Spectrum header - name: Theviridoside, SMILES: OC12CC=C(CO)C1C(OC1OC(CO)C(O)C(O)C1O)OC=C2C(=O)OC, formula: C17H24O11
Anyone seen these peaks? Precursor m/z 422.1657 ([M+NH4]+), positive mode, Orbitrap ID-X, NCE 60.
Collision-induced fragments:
**Dominant (over 30%)** 91.054 [C7H7+], 119.049 [C8H7O+], 147.044 [C9H7O2+], 189.055 [C11H9O3+]
**Intermediate (5 to 30%)** 129.033 [C9H5O+], 135.044 [C8H7O2+], 145.028 [C9H5O2+], 161.060 [C10H9O2+], 165.055 [C9H9O3+], 175.039 [C10H7O3+]
**Minor (up to 5%)** 79.054 [C6H7+], 95.049 [C6H7O+], 107.049 [C7H7O+], 131.049 [C9H7O+], 177.055 [C10H9O3+]
